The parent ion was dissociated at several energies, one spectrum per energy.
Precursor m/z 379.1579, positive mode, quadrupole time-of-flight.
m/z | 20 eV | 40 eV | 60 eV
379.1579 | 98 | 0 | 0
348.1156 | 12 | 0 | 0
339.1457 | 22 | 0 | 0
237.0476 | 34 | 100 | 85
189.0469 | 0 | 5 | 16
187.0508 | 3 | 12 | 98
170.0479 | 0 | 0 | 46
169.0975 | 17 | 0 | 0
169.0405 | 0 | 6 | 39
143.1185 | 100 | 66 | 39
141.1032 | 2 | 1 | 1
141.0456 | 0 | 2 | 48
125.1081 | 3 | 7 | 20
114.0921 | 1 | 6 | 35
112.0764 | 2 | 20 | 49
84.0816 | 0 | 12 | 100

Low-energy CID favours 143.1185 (C7H15N2O+), whereas high-energy CID favours 84.0816 (C5H10N+).
adduct	[M+H]+
fragments	348.1156 C17H16F2N3O3+, 339.1457 C18H19N4O3+, 237.0476 C11H7F2N2O2+, 187.0508 C10H7N2O2+, 170.0479 C10H6N2O+, 169.0975 C8H13N2O2+, 143.1185 C7H15N2O+, 125.1081 C7H13N2+
formula	C18H20F2N4O3
smiles	CNC(=O)C1CCCN(C(=O)c2c[nH]nc2-c2cccc(OC(F)F)c2)C1
